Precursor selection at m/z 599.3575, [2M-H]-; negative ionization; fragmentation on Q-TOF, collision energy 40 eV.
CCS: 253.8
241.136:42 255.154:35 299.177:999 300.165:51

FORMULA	C18H24N2O2
FRAGMENTS	299.177 C18H23N2O2-; 241.136 C15H17N2O-
GROUPS	amide, alcohol, benzene ring, indole
NAME	5-tert-butyl-N-[1-(1-hydroxyethyl)cyclopropyl]-1H-indole-2-carboxamide
SMILES	CC(O)C1(NC(=O)c2cc3cc(C(C)(C)C)ccc3[nH]2)CC1
